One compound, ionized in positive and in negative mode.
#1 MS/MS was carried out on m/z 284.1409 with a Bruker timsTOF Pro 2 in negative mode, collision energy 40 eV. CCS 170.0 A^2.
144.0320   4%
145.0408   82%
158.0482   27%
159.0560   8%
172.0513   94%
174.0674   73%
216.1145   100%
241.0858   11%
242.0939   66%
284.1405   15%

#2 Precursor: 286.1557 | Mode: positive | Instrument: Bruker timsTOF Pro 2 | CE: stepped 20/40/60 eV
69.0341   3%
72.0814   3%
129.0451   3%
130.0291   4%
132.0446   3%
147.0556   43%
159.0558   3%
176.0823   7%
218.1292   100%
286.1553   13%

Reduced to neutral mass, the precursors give 285.1482 from 284.1409 as [M-H]-, 285.1484 from 286.1557 as [M+H]+.
Q: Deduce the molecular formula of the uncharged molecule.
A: C16H19N3O2
Q: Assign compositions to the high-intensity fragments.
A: from the [M+H]+ precursor, 218.1292 C12H16N3O+; 176.0823 C9H10N3O+; 147.0556 C8H7N2O+; 130.0291 C8H4NO+; 72.0814 C4H10N+
Q: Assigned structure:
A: n1c(CN(C(=O)C2CC2)C(C)C)[nH]c(=O)c2ccccc12
